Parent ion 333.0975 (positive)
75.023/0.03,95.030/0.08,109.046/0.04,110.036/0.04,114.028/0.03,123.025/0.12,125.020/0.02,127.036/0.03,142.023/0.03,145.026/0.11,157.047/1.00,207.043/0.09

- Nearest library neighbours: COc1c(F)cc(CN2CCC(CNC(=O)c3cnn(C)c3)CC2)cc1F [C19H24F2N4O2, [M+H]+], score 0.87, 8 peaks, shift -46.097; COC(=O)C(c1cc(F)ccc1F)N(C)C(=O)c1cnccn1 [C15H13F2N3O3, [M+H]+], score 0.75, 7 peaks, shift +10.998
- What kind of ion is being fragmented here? [M+H]+
- Which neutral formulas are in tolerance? C13H12F4N4O2 (+1.8 ppm), C12H23Cl2FN2OS (+3.0 ppm), C8H13ClF4N8 (+4.3 ppm), C12H18FN4O2PS (+9.1 ppm); 86 CHNOPSFCl formulas within 10 ppm
- Which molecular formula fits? C13H12F4N4O2
- Annotated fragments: 207.043 C9H7F4O+; 95.030 C6H4F+
- Hydrogen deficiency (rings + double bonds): 8
- Structural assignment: O=C(Nc1cc[nH]n1)NC(c1ccc(OC)c(F)c1)C(F)(F)F
- Which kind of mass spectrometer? Bruker timsTOF Pro 2
- Which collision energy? 60 eV
- CCS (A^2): 174.2
